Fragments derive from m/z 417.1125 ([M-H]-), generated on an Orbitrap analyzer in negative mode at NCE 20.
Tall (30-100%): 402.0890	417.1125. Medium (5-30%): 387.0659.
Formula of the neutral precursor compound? C20H22N2O6S. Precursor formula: C20H21N2O6S-. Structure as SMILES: COc1cc(NS(=O)(=O)c2ccc(-c3c(C)noc3C)cc2)cc(OC)c1OC. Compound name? 4-(3,5-DIMETHYL-1,2-OXAZOL-4-YL)-N-(3,4,5-TRIMETHOXYPHENYL)BENZENE-1-SULFONAMIDE.
